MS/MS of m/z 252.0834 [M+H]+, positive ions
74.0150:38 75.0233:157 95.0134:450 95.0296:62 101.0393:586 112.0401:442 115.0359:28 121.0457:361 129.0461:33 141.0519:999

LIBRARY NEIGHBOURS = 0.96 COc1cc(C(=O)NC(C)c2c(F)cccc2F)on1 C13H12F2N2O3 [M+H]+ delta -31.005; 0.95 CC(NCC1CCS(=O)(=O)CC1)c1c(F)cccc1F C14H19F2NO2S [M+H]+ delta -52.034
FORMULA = C13H11F2NO2
SMILES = CC(NC(=O)c1ccco1)c1ccc(F)cc1F
INSTRUMENT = Bruker timsTOF Pro 2
COLLISION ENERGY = 20/40/60 eV combined
CCS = 150.9
